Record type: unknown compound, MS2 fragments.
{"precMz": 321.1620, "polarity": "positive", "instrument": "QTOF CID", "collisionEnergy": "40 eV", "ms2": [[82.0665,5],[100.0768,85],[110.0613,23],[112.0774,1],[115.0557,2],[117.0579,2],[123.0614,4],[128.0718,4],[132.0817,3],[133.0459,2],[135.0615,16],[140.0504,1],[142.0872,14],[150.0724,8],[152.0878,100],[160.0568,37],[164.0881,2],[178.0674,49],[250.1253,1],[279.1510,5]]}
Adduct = [M+H]+
Formula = C17H21FN2O3
Smiles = CC(=O)N1CCCC(O)(C(=O)N2CCc3cccc(F)c3C2)C1
